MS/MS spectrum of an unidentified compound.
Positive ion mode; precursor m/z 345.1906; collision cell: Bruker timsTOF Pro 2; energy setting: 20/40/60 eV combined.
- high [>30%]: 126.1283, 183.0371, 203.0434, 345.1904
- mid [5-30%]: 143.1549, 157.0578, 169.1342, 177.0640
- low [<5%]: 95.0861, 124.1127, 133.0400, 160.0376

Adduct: [M+H]+
Fragments: 203.0434 C8H6F3N2O+, 183.0371 C8H5F2N2O+, 169.1342 C9H17N2O+, 143.1549 C8H19N2+, 126.1283 C8H16N+
Formula: C16H23F3N4O
Rdbe: 6
Smiles: Cc1cc(NC(=O)NCC2CCCCN(C)C2)cnc1C(F)(F)F
Name: 3-[5-methyl-6-(trifluoromethyl)pyridin-3-yl]-1-[(1-methylazepan-3-yl)methyl]urea
